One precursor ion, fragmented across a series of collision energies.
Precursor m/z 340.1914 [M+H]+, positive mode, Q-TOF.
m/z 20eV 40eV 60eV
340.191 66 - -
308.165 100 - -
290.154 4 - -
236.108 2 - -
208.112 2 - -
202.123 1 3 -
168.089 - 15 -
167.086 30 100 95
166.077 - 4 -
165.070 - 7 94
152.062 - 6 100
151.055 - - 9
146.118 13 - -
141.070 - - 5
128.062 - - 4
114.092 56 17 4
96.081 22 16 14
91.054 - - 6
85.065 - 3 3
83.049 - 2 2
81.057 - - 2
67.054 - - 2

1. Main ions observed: 308.165 C20H22NO2+; 167.086 C13H11+; 165.070 C13H9+; 146.118 C7H16NO2+; 114.092 C6H12NO+; 96.081 C6H10N+
2. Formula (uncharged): C21H25NO3
3. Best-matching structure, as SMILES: COC1(CO)CCN(C(=O)C(c2ccccc2)c2ccccc2)CC1
